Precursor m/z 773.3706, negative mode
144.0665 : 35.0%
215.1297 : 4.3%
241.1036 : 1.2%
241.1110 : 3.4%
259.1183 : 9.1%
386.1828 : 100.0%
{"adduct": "[2M-H]-", "neutral_mass": "387.1907", "formula": "C19H25N5O4", "fragments": "386.1828 C19H24N5O4-; 215.1297 C12H15N4-; 144.0665 C6H10NO3-", "groups": "carboxylic acid, amide, morpholine, pyrazole, pyrimidine", "smiles": "Cc1cc(C)nc(-n2nc(C)c(CC(=O)N3CCOC(CC(=O)O)C3)c2C)n1", "instrument": "Bruker timsTOF Pro 2", "collision_energy": "20/40/60 eV combined", "ccs": "275.6"}
